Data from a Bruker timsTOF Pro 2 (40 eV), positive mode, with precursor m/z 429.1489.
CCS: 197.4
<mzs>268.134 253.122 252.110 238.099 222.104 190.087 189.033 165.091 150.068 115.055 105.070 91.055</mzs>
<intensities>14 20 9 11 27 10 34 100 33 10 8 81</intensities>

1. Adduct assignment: [M+H]+
2. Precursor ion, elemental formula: C22H25N2O5S+
3. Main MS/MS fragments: 268.134 C17H18NO2+; 222.104 C16H14O+; 165.091 C10H13O2+; 150.068 C9H10O2+; 91.055 C7H7+
4. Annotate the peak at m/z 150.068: C9H10O2+
5. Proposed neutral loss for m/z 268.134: C5H7NO3S
6. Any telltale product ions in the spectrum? 91.055 = benzyl/tropylium
7. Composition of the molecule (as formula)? C22H24N2O5S
8. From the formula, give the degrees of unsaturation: 12
9. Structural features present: methoxy; sulfonamide; benzene ring
10. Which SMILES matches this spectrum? COc1cc2c(cc1OC)C(c1ccccc1)N(S(=O)(=O)c1c(C)noc1C)CC2
11. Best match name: 2-[(3,5-dimethyl-1,2-oxazol-4-yl)sulfonyl]-6,7-dimethoxy-1-phenyl-1,2,3,4-tetrahydroisoquinoline
